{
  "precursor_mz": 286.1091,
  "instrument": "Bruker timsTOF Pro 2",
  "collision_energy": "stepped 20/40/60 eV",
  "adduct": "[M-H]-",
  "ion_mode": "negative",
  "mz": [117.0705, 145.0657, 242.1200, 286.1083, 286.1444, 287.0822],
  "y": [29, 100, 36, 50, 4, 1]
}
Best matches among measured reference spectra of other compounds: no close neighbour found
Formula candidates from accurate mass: C11H20F3NO2S (-1.1 ppm), C16H17NO4 (+2.2 ppm), C14H19F2NOS (+2.9 ppm), C16H18ClN3 (-8.9 ppm); 30 CHNOPSFCl formulas within 10 ppm
Which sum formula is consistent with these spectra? C16H17NO4
Peak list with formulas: 242.1200 C15H16NO2-; 145.0657 C10H9O-; 117.0705 C9H9-
Which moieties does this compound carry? carboxylic acid, amide, benzene ring, pyrrolidine, furan
Output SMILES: Cc1c(C(=O)N2CCC(C(=O)O)C2)oc2c(C)cccc12
Compound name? 1-(3,7-dimethyl-1-benzofuran-2-carbonyl)pyrrolidine-3-carboxylic acid
